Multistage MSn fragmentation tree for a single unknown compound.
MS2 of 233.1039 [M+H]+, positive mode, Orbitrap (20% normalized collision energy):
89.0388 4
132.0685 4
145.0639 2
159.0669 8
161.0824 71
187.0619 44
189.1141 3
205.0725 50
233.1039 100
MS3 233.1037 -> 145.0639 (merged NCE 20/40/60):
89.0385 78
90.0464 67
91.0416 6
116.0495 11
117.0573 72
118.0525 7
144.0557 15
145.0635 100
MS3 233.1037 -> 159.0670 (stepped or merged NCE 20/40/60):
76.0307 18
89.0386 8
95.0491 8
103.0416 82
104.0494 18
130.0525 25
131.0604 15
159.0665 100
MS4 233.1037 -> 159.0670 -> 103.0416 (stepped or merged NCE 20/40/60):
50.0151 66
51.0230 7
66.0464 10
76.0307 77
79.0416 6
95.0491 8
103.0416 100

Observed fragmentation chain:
C11H13N4O2+ -(C3H6O2)-> C8H7N4+
1. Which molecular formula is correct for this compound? C11H12N4O2
2. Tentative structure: CCOC(=O)NNc1nncc2ccccc12
3. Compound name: todralazine
